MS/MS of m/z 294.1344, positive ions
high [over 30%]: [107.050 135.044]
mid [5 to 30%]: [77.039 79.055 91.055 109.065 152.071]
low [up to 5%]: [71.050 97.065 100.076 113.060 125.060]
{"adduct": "[M+H]+", "neutral_mass": "293.1263", "formula": "C15H19NO5", "fragments": "135.044 C8H7O2+; 109.065 C7H9O+; 107.050 C7H7O+; 79.055 C6H7+; 77.039 C6H5+", "smiles": "Cc1ccc(C(=O)NC2(CC(=O)O)CCOCC2)cc1O", "instrument": "Bruker timsTOF Pro 2", "collision_energy": "40 eV", "ccs": "167.2"}
